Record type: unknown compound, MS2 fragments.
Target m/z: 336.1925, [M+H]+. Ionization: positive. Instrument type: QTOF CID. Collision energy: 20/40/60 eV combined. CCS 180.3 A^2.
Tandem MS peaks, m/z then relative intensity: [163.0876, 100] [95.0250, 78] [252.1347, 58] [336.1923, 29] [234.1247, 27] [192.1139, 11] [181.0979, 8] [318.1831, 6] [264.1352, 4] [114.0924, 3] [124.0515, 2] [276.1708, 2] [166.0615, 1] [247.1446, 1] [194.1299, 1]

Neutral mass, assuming [M+H]+: 336.1925 - 1.0073 = 335.1852 Da.
10 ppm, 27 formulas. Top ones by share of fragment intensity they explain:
C17H25N3O4 +2.1 ppm, 100%
C15H30NO5P -2.8 ppm, 100%
C16H30ClNO4 -3.3 ppm, 96%
C17H28ClF2NO +7.4 ppm, 86%
C16H28F2NO2P +7.9 ppm, 100%
Coverage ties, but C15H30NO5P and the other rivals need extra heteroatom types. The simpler C17H25N3O4 is right (+2.1 ppm; RDBE 7).
Peak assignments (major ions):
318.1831 C17H24N3O3+, loss of water (H2O)
264.1352 C13H18N3O3+, loss of C4H8O
252.1347 C12H18N3O3+, loss of C5H8O
234.1247 C12H16N3O2+, loss of C5H10O2
192.1139 C10H14N3O+, loss of C7H12O3
163.0876 C9H11N2O+, loss of C8H15NO3
95.0250 C4H3N2O+, loss of C13H23NO3
Matched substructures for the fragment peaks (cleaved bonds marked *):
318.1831 *C(=O)CCN(C(=O)c1ccn(C2CCCC2)n1)C1CCOCC1
264.1352 *C(*)N(CCC(=O)O)C(=O)c1ccn(C2CCCC2)n1
252.1347 *N(CCC(=O)O)C(=O)c1ccn(C2CCCC2)n1
234.1247 *C(=O)CCN(*)C(=O)c1ccn(C2CCCC2)n1
Result: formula C17H25N3O4, SMILES O=C(O)CCN(C(=O)c1ccn(C2CCCC2)n1)C1CCOCC1
